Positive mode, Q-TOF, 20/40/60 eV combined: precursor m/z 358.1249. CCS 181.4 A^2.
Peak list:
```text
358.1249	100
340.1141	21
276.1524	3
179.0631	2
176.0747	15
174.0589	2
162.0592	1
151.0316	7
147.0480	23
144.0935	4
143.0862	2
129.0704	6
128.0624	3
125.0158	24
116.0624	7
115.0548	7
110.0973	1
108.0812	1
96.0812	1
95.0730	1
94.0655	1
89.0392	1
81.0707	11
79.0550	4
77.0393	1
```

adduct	[M+H]+
neutral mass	357.1165
neutral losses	H2O (water) to 340.1141
diagnostic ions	125.0158 = chlorobenzyl
formula	C17H24ClNO3S
rdbe	6
groups	alcohol, tertiary amine, benzene ring, piperidine, aryl chloride
smiles	O=S1(=O)CCC(O)(CN2CCCCC2c2cccc(Cl)c2)CC1
